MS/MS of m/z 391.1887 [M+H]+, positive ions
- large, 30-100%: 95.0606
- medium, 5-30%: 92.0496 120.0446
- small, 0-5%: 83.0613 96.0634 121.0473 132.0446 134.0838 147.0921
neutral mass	390.1804
candidate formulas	C21H22N6O2 (+2.6 ppm), C13H23F5N6O2 (+3.0 ppm), C25H26O4 (-4.3 ppm), C13H30N2O11 (-9.1 ppm), C12H29F2N6O2PS (+9.2 ppm); 103 CHNOPSFCl formulas within 10 ppm
formula	C21H22N6O2
rdbe	14
smiles	Cn1ccnc1CNc1ccc(C(=O)Nc2ccc3c(c2)N(C(N)=O)CC3)cc1
instrument	Bruker timsTOF Pro 2
collision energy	60 eV
ccs	189.4
